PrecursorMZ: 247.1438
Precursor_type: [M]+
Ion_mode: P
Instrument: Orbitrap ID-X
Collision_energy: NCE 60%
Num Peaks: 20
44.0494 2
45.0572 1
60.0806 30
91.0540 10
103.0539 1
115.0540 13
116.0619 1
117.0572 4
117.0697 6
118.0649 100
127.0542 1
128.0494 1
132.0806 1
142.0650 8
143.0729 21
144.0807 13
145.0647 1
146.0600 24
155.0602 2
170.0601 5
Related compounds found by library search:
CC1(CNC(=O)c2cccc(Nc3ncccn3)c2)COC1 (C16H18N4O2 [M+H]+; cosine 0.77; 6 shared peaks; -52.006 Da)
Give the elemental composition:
C14H19N2O2+
What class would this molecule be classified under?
Amino acids, peptides, and analogues
Suggested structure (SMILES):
C[N+](C)(C)C(Cc1c[nH]c2ccccc12)C(=O)O
Give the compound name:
Hypaphorine
Exam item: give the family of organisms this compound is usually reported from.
Fabaceae
